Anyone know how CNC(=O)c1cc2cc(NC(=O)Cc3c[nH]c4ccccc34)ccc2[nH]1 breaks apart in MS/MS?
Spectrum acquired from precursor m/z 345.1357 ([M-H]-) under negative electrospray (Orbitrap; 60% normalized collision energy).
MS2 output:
# m/z, Int., Ion
116.050, 4, C8H6N-
128.050, 28, C9H6N-
129.045, 6, C8H5N2-
130.053, 24, C8H6N2-
130.066, 52, C9H8N-
131.061, 100, C8H7N2-
146.061, 7, C9H8NO-
157.040, 70, C9H5N2O-
187.074, 3, C10H9N3O-
188.082, 2, C10H10N3O-
